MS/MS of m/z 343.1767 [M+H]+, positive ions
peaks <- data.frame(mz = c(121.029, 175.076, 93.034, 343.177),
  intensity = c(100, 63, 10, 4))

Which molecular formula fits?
C18H22N4O3
For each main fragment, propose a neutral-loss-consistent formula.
175.076 C11H11O2+; 121.029 C7H5O2+; 93.034 C6H5O+
Functional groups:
amide; alcohol; benzene ring; pyrrolidine
Please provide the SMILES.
O=C(c1ccc(OCC2CC2)cc1)N1CCC(O)(Cn2ccnn2)C1
Instrument:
Bruker timsTOF Pro 2
CE:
20/40/60 eV combined
Collision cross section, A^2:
187.9
